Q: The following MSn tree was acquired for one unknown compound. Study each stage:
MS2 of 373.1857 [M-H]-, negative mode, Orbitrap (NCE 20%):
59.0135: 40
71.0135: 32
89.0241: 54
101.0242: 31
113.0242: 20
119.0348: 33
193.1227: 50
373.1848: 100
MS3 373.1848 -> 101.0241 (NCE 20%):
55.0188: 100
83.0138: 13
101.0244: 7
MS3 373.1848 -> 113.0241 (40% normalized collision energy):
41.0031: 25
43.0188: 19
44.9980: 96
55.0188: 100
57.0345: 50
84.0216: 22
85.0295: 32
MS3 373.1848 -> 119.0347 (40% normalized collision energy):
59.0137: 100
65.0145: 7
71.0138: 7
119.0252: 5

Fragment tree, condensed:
C18H29O8- -(C14H24O5)-> C4H5O3-
C18H29O8- -(C13H24O5)-> C5H5O3-
C18H29O8- -(C14H22O4)-> C4H7O4-
FORMULA	C18H30O8
CLASS	Lipids and lipid-like molecules > Fatty Acyls > Fatty acyl glycosides
NP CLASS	Fatty acids > Octadecanoids
SMILES	CCC=CCC1C(CC(=O)O)CCC1OC1OC(CO)C(O)C(O)C1O
REPORTED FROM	Perilla frutescens
